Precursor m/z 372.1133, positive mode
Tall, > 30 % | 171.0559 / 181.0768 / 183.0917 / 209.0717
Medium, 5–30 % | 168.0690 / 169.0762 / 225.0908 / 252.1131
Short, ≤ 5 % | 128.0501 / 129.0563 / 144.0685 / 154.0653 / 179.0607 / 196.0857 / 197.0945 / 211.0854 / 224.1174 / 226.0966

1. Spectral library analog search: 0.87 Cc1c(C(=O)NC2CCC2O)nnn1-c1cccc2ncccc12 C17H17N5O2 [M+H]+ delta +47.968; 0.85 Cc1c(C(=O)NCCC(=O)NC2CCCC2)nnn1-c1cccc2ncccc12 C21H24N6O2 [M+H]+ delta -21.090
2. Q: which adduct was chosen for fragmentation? [M+H]+
3. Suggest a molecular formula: C17H17N5O3S
4. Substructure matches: amide, sulfone, benzene ring, pyridine
5. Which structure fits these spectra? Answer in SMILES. O=C(NC1CCS(=O)(=O)C1)c1nnn(-c2cccc3ncccc23)c1C
6. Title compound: N-(1,1-dioxo-1lambda6-thiolan-3-yl)-5-methyl-1-(quinolin-5-yl)-1H-1,2,3-triazole-4-carboxamide
7. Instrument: Bruker timsTOF Pro 2
8. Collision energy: 40 eV
9. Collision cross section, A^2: 197.2
